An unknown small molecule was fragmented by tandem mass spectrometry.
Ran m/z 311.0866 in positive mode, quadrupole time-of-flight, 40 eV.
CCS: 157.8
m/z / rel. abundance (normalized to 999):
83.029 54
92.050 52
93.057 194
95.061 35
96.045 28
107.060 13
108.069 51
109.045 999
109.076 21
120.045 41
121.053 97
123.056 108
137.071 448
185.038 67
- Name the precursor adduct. [M+H]+
- So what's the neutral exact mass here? 310.0787
- What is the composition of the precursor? C14H16FN2O3S+
- What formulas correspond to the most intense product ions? 137.071 C7H9N2O+; 121.053 C7H7NO+; 120.045 C7H6NO+; 109.045 C7H6F+; 108.069 C6H8N2+; 95.061 C5H7N2+; 93.057 C6H7N+; 92.050 C6H6N+
- How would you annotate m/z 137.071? C7H9N2O+
- Interpret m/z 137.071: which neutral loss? C7H7FO2S
- Telltale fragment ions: 109.045 = fluorobenzyl
- Determine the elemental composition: C14H15FN2O3S
- Notes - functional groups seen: methoxy, aniline nitrogen, sulfonamide, benzene ring, pyridine, aryl fluoride
- Tentative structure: COc1ccc(C)nc1NS(=O)(=O)Cc1cccc(F)c1
